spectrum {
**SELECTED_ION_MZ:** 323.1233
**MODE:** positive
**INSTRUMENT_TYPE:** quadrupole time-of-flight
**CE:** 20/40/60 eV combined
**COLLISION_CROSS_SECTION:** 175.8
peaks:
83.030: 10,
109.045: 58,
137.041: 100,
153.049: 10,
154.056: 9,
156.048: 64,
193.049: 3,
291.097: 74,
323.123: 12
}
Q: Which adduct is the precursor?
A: [M+H]+
Q: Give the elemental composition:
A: C16H19FN2O2S
Q: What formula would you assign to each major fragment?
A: 291.097 C15H16FN2OS+; 137.041 C8H6FO+; 109.045 C7H6F+
Q: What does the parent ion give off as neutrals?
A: CH4O (methanol) to 291.097
Q: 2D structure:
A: COC(C)c1nc(CN(C)C(=O)c2ccc(F)c(C)c2)cs1
